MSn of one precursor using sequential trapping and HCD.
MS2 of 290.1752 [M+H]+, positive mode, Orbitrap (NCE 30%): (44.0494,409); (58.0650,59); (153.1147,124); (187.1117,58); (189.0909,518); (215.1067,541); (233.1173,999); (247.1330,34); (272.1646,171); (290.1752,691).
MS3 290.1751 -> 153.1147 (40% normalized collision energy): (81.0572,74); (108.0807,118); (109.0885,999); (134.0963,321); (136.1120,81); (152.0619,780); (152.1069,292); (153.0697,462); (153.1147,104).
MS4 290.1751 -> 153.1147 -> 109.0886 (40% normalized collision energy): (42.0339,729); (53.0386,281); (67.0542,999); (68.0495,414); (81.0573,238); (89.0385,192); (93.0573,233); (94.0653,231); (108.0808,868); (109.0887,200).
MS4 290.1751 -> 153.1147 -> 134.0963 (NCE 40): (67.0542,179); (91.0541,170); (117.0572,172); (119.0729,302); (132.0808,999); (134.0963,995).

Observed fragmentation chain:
C17H24NO3+ -(C8H9O2)-> C9H15NO+ -(C2H4O)-> C7H11N+
C17H24NO3+ -(C8H9O2)-> C9H15NO+ -(H3O)-> C9H12N+
formula	C17H23NO3
np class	Alkaloids > Tyrosine alkaloids
smiles	COc1ccc2c3c1OC1CC(O)CCC31CCN(C)C2
name	Lycoramine
